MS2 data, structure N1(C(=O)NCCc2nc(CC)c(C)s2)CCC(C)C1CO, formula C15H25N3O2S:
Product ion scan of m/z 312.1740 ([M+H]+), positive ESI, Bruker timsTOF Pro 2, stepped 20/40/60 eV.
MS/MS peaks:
116.108(31) C6H14NO+|139.046(9) C7H9NS+|141.061(13) C7H11NS+|154.069(45) C8H12NS+|197.075(100) C9H13N2OS+|312.175(12) C15H26N3O2S+
CCS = 175.1
